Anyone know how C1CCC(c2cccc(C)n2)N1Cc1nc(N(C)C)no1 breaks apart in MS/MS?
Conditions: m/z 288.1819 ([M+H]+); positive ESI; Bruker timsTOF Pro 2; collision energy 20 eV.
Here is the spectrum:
mz 144.0817 abund 0.03; mz 146.0972 abund 0.10; mz 147.0937 abund 0.06; mz 163.1239 abund 0.03; mz 175.1237 abund 1.00; mz 243.1250 abund 0.04; mz 245.1403 abund 0.02; mz 288.1828 abund 0.37
